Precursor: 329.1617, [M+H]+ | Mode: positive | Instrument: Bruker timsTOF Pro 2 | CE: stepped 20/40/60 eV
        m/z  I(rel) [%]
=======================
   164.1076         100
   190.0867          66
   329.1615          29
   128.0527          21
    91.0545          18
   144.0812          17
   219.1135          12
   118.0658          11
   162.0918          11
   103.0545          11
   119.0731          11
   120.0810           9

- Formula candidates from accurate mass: C14H29FO3S2 (+0.6 ppm), C17H20N4O3 (+2.7 ppm), C15H22F2N4S (+3.4 ppm), C14H24N4O3S (-7.6 ppm), C22H20N2O (-9.6 ppm); 43 CHNOPSFCl formulas within 10 ppm
- What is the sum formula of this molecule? C17H20N4O3
- MS2 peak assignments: 219.1135 C12H15N2O2+; 190.0867 C11H12NO2+; 164.1076 C10H14NO+; 162.0918 C10H12NO+; 144.0812 C10H10N+; 118.0658 C8H8N+; 103.0545 C8H7+; 91.0545 C7H7+
- Identify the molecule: N-[(3-cyclopropyl-1,2,4-oxadiazol-5-yl)methyl]-2-phenylmorpholine-4-carboxamide
- 2D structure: O=C(NCc1nc(C2CC2)no1)N1CCOC(c2ccccc2)C1
